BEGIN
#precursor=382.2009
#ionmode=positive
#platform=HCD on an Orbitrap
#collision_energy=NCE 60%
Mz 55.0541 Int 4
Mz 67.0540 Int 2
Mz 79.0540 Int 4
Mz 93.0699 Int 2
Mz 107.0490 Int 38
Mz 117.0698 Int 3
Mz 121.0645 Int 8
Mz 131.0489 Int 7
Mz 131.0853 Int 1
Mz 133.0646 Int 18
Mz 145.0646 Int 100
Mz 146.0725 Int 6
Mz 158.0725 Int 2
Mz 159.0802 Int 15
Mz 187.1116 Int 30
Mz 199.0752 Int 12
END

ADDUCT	[M+NH4]+
FORMULA	C23H24O4
CLASS	Diphenylmethanes
NAME	cyclofenil
SMILES	CC(=O)Oc1ccc(C(=C2CCCCC2)c2ccc(OC(C)=O)cc2)cc1
